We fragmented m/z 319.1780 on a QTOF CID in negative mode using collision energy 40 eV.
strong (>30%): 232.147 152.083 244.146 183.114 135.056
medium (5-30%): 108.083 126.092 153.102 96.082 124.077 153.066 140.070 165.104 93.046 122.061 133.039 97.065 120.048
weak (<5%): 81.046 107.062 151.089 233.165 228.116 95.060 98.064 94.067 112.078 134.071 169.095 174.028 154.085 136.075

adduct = [M-H]-
formula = C16H24N4O3
precursor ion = C16H23N4O3-
fragments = 244.146 C14H18N3O-, 232.147 C13H18N3O-, 183.114 C9H15N2O2-, 152.083 C7H10N3O-, 135.056 C7H7N2O-
groups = amide; pyrrolidine; imidazole
smiles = CNC(=O)C12CCOCC1CN(C(=O)CCc1cncn1C)C2
name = (3aR,7aR)-N-methyl-2-[3-(1-methyl-1H-imidazol-5-yl)propanoyl]-octahydropyrano[3,4-c]pyrrole-7a-carboxamide
